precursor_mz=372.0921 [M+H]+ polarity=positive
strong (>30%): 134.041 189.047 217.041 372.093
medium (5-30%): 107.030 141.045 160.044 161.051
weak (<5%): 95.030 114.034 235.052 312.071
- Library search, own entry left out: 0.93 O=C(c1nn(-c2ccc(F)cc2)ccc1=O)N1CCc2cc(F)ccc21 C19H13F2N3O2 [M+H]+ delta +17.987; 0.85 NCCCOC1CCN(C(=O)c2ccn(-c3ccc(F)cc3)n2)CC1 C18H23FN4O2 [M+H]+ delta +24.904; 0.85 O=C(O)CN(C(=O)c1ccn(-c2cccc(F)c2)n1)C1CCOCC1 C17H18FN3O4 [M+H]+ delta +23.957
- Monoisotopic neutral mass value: 371.0837
- What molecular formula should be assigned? C19H15ClFN3O2
- Which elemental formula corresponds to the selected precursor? C19H16ClFN3O2+
- Report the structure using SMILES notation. CCN(C(=O)c1nn(-c2ccc(F)cc2)ccc1=O)c1ccc(Cl)cc1
- MS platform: Bruker timsTOF Pro 2
- Which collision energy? 20/40/60 eV combined
- Collision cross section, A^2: 176.3
